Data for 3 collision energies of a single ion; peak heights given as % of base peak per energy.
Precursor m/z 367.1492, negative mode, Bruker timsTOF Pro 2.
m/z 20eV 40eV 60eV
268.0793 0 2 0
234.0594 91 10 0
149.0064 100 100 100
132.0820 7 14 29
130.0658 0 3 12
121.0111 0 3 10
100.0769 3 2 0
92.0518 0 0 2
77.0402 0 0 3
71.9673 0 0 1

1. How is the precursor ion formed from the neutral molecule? [M-H]-
2. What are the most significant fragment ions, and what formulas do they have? 234.0594 C12H12NO2S-, 149.0064 C8H5OS-, 132.0820 C9H10N-, 130.0658 C9H8N-
3. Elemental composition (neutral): C21H24N2O2S
4. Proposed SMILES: CC(C)NC(=O)CSc1ccccc1C(=O)Nc1ccc2c(c1)CCC2
5. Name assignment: N-(2,3-dihydro-1H-inden-5-yl)-2-({[(propan-2-yl)carbamoyl]methyl}sulfanyl)benzamide
